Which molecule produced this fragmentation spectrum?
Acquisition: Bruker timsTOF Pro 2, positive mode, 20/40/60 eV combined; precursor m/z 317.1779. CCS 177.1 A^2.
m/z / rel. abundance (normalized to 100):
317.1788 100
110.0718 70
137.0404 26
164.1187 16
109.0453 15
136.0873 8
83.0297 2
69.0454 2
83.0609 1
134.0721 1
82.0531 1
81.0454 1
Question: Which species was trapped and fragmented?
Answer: [M+H]+
Question: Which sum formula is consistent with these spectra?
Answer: C17H21FN4O
Question: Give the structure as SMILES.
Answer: Cc1ccc(C(=O)NC2CCN(c3nccn3C)CC2)cc1F
